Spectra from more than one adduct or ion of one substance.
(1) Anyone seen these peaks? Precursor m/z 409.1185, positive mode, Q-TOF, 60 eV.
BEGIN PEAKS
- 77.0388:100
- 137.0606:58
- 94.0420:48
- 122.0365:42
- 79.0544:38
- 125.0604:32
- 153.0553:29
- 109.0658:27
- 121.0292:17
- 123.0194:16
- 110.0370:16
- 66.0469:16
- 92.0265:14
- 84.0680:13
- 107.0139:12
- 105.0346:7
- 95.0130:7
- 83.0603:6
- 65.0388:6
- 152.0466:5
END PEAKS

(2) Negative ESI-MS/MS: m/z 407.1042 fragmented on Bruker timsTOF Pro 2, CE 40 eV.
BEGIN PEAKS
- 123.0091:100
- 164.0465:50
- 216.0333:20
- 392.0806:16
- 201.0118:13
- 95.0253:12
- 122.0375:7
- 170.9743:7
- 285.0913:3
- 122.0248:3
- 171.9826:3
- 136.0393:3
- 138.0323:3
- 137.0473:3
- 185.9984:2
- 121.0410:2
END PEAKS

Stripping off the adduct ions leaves 408.1112 from 409.1185 as [M+H]+; 408.1115 from 407.1042 as [M-H]-.
{"formula": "C17H20N4O6S", "fragments": "from the [M+H]+ precursor, 137.0606 C8H9O2+, 125.0604 C7H9O2+, 122.0365 C5H4N3O+, 79.0544 C6H7+, 77.0388 C6H5+", "name": "6-[4-(3,4-dimethoxybenzenesulfonyl)piperazine-1-carbonyl]-2,3-dihydropyridazin-3-one", "smiles": "COc1ccc(S(=O)(=O)N2CCN(C(=O)c3ccc(=O)[nH]n3)CC2)cc1OC"}
